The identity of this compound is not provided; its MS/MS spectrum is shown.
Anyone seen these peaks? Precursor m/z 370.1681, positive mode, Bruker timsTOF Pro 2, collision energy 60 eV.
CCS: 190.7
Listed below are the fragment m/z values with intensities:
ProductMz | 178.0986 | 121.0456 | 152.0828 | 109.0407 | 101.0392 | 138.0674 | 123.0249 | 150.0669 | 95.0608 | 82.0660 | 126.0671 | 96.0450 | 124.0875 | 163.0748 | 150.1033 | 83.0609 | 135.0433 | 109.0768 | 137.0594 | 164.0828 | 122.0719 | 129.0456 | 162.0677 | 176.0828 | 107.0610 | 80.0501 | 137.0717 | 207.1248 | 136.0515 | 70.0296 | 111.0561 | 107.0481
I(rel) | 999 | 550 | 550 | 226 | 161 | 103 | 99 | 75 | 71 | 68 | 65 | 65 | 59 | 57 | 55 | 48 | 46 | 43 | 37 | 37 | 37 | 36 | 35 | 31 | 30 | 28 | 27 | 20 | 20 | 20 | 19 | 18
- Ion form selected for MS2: [M+H]+
- Which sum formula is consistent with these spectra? C19H20FN5O2
- Output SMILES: n1cc(-c2ccccc2F)oc1CN1CCN(c2nccc(OC)n2)CC1
